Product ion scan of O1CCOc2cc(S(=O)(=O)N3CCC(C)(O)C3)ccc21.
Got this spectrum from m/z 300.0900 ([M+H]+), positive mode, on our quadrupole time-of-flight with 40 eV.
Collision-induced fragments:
107.0141 571 C6H3O2+
135.0448 999 C8H7O2+
151.0400 154
199.0069 38 C8H7O4S+
Ion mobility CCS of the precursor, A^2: 164.0
